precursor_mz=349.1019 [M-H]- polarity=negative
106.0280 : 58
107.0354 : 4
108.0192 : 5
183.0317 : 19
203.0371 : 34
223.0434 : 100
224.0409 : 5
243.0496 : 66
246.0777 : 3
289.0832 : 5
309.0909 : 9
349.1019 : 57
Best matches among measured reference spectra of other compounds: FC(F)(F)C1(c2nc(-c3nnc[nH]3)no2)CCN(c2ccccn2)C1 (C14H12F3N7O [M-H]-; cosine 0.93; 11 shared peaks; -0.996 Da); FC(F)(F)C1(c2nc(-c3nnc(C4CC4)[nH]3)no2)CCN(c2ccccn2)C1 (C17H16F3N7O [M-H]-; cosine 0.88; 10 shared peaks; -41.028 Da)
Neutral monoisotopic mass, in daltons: 350.1103
What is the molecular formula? C15H13F3N6O
Major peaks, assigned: 309.0909 C15H10FN6O-, 243.0496 C9H6F3N4O-, 223.0434 C9H5F2N4O-, 203.0371 C9H4FN4O-, 183.0317 C9H3N4O-
SMILES: FC(F)(F)C1(c2nc(-c3ncc[nH]3)no2)CCN(c2ccccn2)C1
Instrument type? Bruker timsTOF Pro 2
CE: 20/40/60 eV combined
Collision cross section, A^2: 184.1
